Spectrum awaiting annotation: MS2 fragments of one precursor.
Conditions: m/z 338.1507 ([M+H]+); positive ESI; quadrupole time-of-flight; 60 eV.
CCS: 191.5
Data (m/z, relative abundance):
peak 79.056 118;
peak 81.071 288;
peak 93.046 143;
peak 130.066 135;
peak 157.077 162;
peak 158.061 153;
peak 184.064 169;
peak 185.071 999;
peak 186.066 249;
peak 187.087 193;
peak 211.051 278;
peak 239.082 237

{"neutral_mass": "337.1426", "precursor_ion": "C19H20N3O3+", "fragments": "211.051 C12H7N2O2+; 185.071 C11H9N2O+; 81.071 C6H9+", "formula": "C19H19N3O3", "rdbe": "12", "groups": "amide; benzene ring; pyridine", "smiles": "NC(=O)c1cccc(Oc2ccc(NC(=O)C3CC=CCC3)cn2)c1"}
